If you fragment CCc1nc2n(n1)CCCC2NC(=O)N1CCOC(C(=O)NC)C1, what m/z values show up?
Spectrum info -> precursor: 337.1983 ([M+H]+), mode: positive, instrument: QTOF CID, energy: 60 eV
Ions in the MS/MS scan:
No.	M/Z	Int.
1	68.050	31
2	83.061	16
3	86.060	44
4	95.060	6
5	122.097	2
6	150.103	100
7	193.108	3
